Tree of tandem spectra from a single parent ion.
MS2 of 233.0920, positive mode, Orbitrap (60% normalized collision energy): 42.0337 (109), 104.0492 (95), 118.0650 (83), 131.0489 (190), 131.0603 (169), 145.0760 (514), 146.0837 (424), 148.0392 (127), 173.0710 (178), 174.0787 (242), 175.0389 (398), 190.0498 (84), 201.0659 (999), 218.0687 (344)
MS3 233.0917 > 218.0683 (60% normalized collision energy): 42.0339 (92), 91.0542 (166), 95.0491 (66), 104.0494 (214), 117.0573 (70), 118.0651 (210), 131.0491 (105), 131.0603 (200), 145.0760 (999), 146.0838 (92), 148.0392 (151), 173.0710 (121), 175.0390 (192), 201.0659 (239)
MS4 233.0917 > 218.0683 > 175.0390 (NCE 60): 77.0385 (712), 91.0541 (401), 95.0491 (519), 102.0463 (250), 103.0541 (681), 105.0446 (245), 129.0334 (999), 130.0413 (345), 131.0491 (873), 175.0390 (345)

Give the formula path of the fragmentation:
C12H13N2O3+ -(CH3)-> C11H10N2O3+ -(CH3N2)-> C10H7O3+
adduct: [M+H]+
formula: C12H12N2O3
smiles: COc1ccc(C(=O)O)cc1-c1ccn(C)n1
